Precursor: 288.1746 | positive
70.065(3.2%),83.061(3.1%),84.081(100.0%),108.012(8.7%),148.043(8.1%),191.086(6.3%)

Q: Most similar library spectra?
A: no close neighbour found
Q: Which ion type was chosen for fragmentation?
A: [M+H]+
Q: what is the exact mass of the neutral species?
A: 287.1667
Q: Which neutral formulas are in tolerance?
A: C13H25N3O2S (+2.0 ppm), C10H24ClF2N5 (-5.2 ppm), C10H23F2N3O4 (+5.8 ppm); 12 CHNOPSFCl formulas within 10 ppm
Q: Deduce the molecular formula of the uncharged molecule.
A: C13H25N3O2S
Q: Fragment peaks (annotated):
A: 191.086 C7H15N2O2S+; 148.043 C5H10NO2S+; 108.012 C2H6NO2S+; 84.081 C5H10N+; 70.065 C4H8N+
Q: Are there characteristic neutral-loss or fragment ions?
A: 84.081 = tetrahydropyridinium (piperidine type)
Q: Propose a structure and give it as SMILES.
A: S(=O)(=O)(N1CCCCC1)N(CCC#N)CCC(C)C
Q: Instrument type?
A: Bruker timsTOF Pro 2
Q: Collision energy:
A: 40 eV
Q: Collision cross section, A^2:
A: 163.4
